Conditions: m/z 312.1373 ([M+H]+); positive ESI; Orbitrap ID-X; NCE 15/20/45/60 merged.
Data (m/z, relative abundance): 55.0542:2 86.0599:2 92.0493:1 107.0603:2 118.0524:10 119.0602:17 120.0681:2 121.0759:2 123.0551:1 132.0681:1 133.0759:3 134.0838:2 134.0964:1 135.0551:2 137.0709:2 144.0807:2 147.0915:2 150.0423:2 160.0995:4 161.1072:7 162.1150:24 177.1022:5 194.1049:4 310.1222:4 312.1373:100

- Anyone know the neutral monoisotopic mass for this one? 311.1304
- The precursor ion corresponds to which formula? C14H22N3O3S+
- Fragment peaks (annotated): 162.1150 C10H14N2+; 119.0602 C7H7N2+; 118.0524 C7H6N2+
- Looking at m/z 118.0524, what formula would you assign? C7H6N2+
- Name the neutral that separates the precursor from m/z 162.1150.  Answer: C4H8NO3S
- Anyone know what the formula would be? C14H21N3O3S
- Rings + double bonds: 6
- Key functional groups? aniline nitrogen; sulfonamide; benzene ring; morpholine; pyrrolidine
- Please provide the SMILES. Nc1cc(S(=O)(=O)N2CCOCC2)ccc1N1CCCC1
